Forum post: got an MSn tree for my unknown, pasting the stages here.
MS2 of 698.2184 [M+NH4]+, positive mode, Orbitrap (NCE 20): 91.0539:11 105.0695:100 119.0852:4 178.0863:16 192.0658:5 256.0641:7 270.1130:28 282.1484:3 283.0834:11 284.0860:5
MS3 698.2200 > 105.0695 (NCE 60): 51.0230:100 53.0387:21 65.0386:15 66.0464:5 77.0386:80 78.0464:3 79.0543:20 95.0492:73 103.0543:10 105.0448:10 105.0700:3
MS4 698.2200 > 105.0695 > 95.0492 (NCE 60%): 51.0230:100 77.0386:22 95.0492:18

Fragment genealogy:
C34H40N3O9S2+ -(C26H31N3O9S2)-> C8H9+
FORMULA	C34H36N2O9S2
SMILES	COC(=O)CN(c1ccc(CN(c2ccc(OCc3ccc(C)cc3)c(C(=O)OC)c2)S(=O)(=O)Cc2ccccc2)cc1)S(C)(=O)=O
NAME	PTP1B-IN-2
